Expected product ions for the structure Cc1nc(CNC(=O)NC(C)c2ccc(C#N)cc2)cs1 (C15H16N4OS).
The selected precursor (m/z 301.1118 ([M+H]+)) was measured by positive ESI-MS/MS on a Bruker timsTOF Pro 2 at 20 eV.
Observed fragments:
	112.022,77 C5H6NS+
	129.049,100 C5H9N2S+
	130.065,2 C9H8N+
	155.028,17 C6H7N2OS+
	301.111,3 C15H17N4OS+
